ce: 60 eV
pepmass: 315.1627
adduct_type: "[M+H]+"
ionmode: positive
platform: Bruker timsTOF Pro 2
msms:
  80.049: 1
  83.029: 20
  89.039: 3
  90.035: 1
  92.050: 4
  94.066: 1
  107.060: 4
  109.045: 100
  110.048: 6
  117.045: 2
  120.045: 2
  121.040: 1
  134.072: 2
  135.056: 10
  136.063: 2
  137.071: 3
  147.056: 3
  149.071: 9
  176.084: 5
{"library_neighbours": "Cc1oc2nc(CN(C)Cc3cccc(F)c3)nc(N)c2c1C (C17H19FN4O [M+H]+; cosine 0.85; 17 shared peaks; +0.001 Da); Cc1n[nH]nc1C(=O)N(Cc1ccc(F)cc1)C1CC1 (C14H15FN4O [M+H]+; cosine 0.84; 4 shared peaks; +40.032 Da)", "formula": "C17H19FN4O", "fragments": "176.084 C9H10N3O+; 149.071 C8H9N2O+; 109.045 C7H6F+", "smiles": "c1cc(F)ccc1CN(C)Cc1nc(N)c2c(C)c(C)oc2n1", "name": "2-({[(4-fluorophenyl)methyl](methyl)amino}methyl)-5,6-dimethylfuro[2,3-d]pyrimidin-4-amine"}
